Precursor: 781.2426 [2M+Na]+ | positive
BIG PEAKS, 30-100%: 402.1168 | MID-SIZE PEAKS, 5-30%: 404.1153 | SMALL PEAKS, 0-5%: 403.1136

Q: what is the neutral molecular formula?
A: C16H21ClF3N3O2
Q: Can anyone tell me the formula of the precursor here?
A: C32H42Cl2F6N6NaO4+
Q: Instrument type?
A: Bruker timsTOF Pro 2
Q: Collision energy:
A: 40 eV
Q: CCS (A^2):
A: 249.0
